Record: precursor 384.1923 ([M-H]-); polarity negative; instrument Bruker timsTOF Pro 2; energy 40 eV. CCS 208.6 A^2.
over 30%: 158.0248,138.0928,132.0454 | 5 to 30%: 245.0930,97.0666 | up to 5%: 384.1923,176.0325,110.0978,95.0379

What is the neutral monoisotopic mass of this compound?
385.2002
Deduce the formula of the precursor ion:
C21H26N3O4-
Key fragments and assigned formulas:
245.0930 C13H13N2O3-; 158.0248 C9H4NO2-; 138.0928 C8H12NO-; 132.0454 C8H6NO-; 97.0666 C6H9O-
Suggest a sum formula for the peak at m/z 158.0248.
C9H4NO2-
How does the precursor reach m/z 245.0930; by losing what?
C8H13NO
Provide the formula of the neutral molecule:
C21H27N3O4
Anyone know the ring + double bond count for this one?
10
Contained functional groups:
amide; benzene ring; morpholine
Translate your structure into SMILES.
Cc1nc(CC(C)C)oc1C(=O)Nc1ccc(CC(=O)N2CCOCC2)cc1
Exam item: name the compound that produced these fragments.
4-methyl-2-(2-methylpropyl)-N-{4-[2-(morpholin-4-yl)-2-oxoethyl]phenyl}-1,3-oxazole-5-carboxamide
